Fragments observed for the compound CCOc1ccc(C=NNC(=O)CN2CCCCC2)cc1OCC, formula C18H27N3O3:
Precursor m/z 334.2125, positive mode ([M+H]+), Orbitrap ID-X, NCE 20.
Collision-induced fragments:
{"m_z": [98.096,124.076,141.102,179.107,334.211], "i": [42,5,15,8,100]}
